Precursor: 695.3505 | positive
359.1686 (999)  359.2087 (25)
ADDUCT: [2M+Na]+
NEUTRAL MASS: 336.1798
FORMULA: C16H24N4O4
FRAGMENTS: 359.1686 C16H24N4NaO4+
INSTRUMENT: Bruker timsTOF Pro 2
COLLISION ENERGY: 20 eV
CCS: 250.2
